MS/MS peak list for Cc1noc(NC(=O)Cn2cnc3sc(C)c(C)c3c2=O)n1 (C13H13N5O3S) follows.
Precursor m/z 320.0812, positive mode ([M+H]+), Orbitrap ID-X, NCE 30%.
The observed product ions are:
100.0504=8
140.0454=5
154.0320=3
163.0324=9
165.0480=13
181.0430=4
193.0430=39
211.0536=22
221.0379=100
